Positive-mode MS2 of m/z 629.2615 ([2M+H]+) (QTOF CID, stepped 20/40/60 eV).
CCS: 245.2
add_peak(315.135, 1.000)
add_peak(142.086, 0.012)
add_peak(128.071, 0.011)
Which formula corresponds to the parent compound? C17H18N2O4
Composition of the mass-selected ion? C34H37N4O8+
Which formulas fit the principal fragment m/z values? 315.135 C17H19N2O4+
RDB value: 10
Best-matching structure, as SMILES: O=C(O)C1CCCN(C(=O)Cn2ccc(=O)c3ccccc32)C1
